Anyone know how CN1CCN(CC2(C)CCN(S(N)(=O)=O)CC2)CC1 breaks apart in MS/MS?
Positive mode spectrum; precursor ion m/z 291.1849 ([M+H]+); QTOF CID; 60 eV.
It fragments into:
mass/charge	abundance	label
68.0505	2	C4H6N+
70.0662	7	C4H8N+
79.9809	3	H2NO2S+
80.0504	2	C5H6N+
82.0663	7	C5H8N+
83.0866	5	C6H11+
84.0818	21	C5H10N+
94.0659	3	C6H8N+
95.0735	3	C6H9N+
96.0819	8	C6H10N+
99.0928	2	C5H11N2+
101.1079	7	C5H13N2+
110.0973	10	C7H12N+
112.1128	100	C7H14N+
123.0229	5
191.0854	4	C7H15N2O2S+
